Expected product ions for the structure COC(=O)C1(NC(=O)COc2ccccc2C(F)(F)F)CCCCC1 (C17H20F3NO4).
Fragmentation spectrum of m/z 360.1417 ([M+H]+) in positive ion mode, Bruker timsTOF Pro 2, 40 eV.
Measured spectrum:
{81.0703,64(C6H9+) 98.0969,44(C6H12N+) 110.0969,100(C7H12N+) 127.0360,42 175.0372,62(C8H6F3O+) 232.1133,36 260.1088,46 280.1151,41}
Ion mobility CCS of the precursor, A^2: 174.1
